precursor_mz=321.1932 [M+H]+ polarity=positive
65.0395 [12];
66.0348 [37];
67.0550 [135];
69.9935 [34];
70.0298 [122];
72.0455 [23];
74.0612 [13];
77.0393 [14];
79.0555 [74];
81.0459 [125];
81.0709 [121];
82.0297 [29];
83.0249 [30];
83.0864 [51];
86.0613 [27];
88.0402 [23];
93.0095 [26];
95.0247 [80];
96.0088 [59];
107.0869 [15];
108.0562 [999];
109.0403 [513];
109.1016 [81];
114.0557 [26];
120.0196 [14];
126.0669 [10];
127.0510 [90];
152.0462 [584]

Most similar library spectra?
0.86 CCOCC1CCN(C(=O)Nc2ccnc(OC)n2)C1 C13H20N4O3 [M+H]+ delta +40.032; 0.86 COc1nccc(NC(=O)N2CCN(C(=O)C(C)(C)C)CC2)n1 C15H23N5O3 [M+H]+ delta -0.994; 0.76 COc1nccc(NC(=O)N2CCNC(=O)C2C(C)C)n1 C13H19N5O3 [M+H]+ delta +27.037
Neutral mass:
320.1848
Possible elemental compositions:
C16H24N4O3 (+3.4 ppm), C13H28N4O3S (-7.1 ppm), C16H27ClF2N2 (+8.9 ppm); 19 CHNOPSFCl formulas within 10 ppm
Which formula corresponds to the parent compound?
C16H24N4O3
PRECURSOR_FORMULA:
C16H25N4O3+
Assign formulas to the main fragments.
152.0462 C6H6N3O2+; 127.0510 C5H7N2O2+; 109.0403 C5H5N2O+; 108.0562 C5H6N3+; 81.0709 C6H9+; 81.0459 C4H5N2+; 70.0298 C3H4NO+; 67.0550 C5H7+
Top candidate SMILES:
COc1nccc(NC(=O)N2CCOC(C3CCCCC3)C2)n1
MS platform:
Bruker timsTOF Pro 2
Which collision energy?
60 eV
